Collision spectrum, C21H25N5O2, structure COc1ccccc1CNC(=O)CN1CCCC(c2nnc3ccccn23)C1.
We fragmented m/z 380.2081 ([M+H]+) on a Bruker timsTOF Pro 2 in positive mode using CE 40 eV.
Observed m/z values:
91.0546 184 C7H7+, 93.0700 38 C7H9+, 96.0812 79 C6H10N+, 121.0653 369 C8H9O+, 146.0719 373 C8H8N3+, 172.0875 677 C10H10N3+, 176.0815 30, 215.1297 999 C12H15N4+
Collision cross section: 196.2
